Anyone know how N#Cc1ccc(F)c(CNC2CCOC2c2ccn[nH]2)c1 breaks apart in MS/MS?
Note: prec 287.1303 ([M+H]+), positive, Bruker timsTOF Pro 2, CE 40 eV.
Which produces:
81.046  0.62, 109.075  0.56 [C6H9N2+], 122.072  0.04 [C6H8N3+], 134.041  1.00 [C8H5FN+]
CCS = 185.5
